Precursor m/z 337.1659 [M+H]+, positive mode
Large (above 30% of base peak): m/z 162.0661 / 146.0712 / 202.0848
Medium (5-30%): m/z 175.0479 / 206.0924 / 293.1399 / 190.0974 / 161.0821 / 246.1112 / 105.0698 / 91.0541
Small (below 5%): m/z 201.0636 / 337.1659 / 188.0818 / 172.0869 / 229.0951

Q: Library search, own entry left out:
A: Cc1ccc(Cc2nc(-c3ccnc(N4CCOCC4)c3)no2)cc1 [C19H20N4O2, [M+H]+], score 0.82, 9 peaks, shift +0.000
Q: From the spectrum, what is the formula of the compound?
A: C19H20N4O2
Q: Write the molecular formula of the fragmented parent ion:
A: C19H21N4O2+
Q: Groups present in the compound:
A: benzene ring, pyridine, morpholine
Q: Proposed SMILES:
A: c1ccc(CCc2nc(-c3ccnc(N4CCOCC4)c3)no2)cc1
Q: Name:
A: 4-{4-[5-(2-PHENYLETHYL)-1,2,4-OXADIAZOL-3-YL]PYRIDIN-2-YL}MORPHOLINE
Q: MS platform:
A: Orbitrap ID-X
Q: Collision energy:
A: NCE 60%
